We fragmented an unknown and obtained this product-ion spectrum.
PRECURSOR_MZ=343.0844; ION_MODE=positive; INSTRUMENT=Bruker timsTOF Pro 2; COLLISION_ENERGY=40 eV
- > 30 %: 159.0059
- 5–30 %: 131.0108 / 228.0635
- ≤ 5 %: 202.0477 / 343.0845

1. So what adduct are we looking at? [M+H]+
2. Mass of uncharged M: 342.0762
3. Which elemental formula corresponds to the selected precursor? C14H14F3N4OS+
4. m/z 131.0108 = C6H2F3+
5. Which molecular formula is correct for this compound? C14H13F3N4OS
6. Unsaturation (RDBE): 9
7. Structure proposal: c1(F)c(F)cc(C(=O)N2CCN(c3nc(C)ns3)CC2)cc1F
